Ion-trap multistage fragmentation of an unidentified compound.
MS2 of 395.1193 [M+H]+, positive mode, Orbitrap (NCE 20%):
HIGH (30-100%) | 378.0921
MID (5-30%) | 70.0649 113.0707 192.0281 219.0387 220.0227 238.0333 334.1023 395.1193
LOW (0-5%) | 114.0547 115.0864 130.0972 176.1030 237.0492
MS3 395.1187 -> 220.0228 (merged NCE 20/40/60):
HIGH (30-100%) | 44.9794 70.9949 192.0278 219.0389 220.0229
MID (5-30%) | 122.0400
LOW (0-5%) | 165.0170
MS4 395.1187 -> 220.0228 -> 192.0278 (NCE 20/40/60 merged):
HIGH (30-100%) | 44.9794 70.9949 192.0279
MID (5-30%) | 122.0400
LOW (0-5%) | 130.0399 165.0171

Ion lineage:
C17H20FN4O4S+ -(C6H13N3O3)-> C11H7FNOS+ -(CO)-> C10H7FNS+
1. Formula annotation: C17H19FN4O4S
2. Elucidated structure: NC(=O)NCCCC(NC(=O)Cc1csc(-c2ccccc2F)n1)C(=O)O
